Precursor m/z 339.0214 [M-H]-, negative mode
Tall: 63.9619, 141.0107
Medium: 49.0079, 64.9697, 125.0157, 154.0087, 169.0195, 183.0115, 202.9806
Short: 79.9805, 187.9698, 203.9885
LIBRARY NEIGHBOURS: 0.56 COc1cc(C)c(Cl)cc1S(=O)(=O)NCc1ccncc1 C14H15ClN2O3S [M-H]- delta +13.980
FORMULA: C14H13ClN2O4S
FRAGMENTS: 183.0115 C8H7O3S-, 79.9805 H2NO2S-, 64.9697 HO2S-, 63.9619 O2S-
GROUPS: carboxylic acid; sulfonamide; benzene ring; pyridine; aryl chloride
SMILES: Clc1ccnc(CNS(=O)(=O)c2ccc(C(=O)O)c(C)c2)c1
NAME: 4-{[(4-chloropyridin-2-yl)methyl]sulfamoyl}-2-methylbenzoic acid
INSTRUMENT: Orbitrap ID-X
COLLISION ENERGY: NCE 60
